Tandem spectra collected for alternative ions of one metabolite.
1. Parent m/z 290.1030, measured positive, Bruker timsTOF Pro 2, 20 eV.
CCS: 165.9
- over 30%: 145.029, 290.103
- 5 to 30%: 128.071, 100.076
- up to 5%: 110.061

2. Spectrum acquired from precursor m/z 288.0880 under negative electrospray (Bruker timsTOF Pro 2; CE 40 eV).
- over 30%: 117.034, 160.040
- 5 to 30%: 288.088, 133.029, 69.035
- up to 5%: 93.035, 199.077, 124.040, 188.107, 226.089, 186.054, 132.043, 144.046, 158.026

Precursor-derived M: 289.0957 from 290.1030 as [M+H]+; 289.0953 from 288.0880 as [M-H]-.
1. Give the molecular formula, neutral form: C15H15NO5
2. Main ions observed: from the [M-H]- precursor, 199.077 C13H11O2-; 160.040 C9H6NO2-; 117.034 C8H5O-; 93.035 C6H5O-; 69.035 C4H5O-
3. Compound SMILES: C1(O)(C(=O)O)CCN(C(=O)c2coc3ccccc23)CC1
